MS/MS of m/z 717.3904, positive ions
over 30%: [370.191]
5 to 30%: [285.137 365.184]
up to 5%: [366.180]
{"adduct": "[2M+Na]+", "formula": "C19H26FN3O2", "precursor_ion": "C38H52F2N6NaO4+", "rdbe": "8", "instrument": "Bruker timsTOF Pro 2", "collision_energy": "60 eV", "ccs": "264.2"}
